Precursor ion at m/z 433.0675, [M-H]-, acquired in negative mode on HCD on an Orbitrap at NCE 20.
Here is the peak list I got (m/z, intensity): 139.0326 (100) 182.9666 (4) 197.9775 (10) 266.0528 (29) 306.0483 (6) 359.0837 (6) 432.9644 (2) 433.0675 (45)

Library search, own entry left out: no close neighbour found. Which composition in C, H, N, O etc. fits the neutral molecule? C18H19ClN6OS2. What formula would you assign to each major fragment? 306.0483 C12H12N5OS2-. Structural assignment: Cc1cc(C)nc(SCc2nnc(SCC(=O)Nc3cccc(Cl)c3)n2C)n1.
